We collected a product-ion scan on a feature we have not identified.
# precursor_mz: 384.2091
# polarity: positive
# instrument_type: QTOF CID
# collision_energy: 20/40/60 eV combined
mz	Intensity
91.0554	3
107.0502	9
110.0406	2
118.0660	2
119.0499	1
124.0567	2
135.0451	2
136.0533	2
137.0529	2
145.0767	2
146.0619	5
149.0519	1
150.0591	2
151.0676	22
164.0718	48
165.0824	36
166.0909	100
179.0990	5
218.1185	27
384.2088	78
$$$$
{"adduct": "[M+H]+", "neutral_mass": "383.2009", "precursor_ion": "C22H27FN3O2+", "fragments": "218.1185 C13H16NO2+, 179.0990 C10H12FN2+, 166.0909 C9H11FN2+, 165.0824 C9H10FN2+, 164.0718 C9H10NO2+, 151.0676 C8H8FN2+", "formula": "C22H26FN3O2", "rdbe": "11", "groups": "amide; aniline nitrogen; benzene ring; aryl fluoride", "smiles": "CN1CCN(Cc2ccccc2OCC(=O)NCC2CC2)c2cc(F)ccc21"}
